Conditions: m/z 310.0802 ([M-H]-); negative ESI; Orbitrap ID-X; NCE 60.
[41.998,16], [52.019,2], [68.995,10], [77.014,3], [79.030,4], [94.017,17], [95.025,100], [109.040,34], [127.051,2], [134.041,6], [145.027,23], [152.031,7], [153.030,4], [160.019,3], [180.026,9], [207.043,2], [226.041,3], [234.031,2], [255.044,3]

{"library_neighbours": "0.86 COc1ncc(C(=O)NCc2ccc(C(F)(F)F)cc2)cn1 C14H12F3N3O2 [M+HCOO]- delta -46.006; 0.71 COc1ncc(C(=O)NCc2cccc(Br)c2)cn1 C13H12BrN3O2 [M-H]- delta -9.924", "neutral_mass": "311.0882", "candidate_formulas": "C13H23Cl2NOS (-0.8 ppm), C17H11F2N3O (+1.5 ppm), C14H12F3N3O2 (-2.2 ppm), C11H13N5O6 (+2.9 ppm); 23 CHNOPSFCl formulas within 5 ppm", "formula": "C14H12F3N3O2", "diagnostic_ions": "41.998 = cyanate", "groups": "amide, methoxy, benzene ring, pyrimidine, trifluoromethyl", "name": "2-METHOXY-N-{[2-(TRIFLUOROMETHYL)PHENYL]METHYL}PYRIMIDINE-5-CARBOXAMIDE", "smiles": "COc1ncc(C(=O)NCc2ccccc2C(F)(F)F)cn1"}
